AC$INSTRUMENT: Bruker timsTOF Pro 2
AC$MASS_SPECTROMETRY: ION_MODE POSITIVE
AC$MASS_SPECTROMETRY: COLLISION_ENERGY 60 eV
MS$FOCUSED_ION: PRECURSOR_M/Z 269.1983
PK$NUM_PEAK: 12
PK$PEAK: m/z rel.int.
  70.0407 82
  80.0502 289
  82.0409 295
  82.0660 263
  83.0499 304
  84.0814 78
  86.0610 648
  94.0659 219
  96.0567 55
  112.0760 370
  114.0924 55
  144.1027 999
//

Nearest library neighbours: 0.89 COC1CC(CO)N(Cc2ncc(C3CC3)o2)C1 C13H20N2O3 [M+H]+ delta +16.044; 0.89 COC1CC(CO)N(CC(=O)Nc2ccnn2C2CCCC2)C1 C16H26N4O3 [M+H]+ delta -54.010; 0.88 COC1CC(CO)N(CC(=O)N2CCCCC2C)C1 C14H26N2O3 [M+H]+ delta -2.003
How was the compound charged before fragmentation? [M+H]+
What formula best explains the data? C13H24N4O2
Which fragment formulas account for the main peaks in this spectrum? 144.1027 C7H14NO2+; 112.0760 C6H10NO+; 86.0610 C4H8NO+; 83.0499 C5H7O+; 82.0409 C3H4N3+
Suggested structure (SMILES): COC1CC(CO)N(Cc2ncnn2C(C)(C)C)C1
